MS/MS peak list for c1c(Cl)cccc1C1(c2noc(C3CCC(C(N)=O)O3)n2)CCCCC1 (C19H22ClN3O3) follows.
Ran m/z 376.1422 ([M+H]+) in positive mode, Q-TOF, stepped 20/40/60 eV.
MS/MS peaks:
125.016=100.0 <C7H6Cl+>;
235.101=61.2 <C13H16ClN2+>;
376.143=41.1 <C19H23ClN3O3+>;
193.079=40.6 <C12H14Cl+>;
218.074=34.6;
331.122=16.1 <C18H20ClN2O2+>;
114.056=10.8 <C5H8NO2+>;
151.032=8.6 <C9H8Cl+>
